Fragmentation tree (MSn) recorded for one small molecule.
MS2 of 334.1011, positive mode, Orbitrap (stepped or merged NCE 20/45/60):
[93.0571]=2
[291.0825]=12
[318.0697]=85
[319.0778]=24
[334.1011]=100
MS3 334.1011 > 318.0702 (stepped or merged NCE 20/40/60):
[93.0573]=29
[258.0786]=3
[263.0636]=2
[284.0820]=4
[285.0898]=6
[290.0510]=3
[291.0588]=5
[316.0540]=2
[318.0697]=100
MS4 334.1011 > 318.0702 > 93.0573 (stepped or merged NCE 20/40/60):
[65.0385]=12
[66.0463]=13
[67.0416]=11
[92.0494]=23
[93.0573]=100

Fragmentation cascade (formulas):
C19H16N3OS+ -(CH4)-> C18H12N3OS+ -(C12H5N2OS)-> C6H7N+
{"adduct": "[M+H]+", "formula": "C19H15N3OS", "smiles": "COc1ccccc1-c1ccc(C#N)c(SCc2ccncc2)n1"}
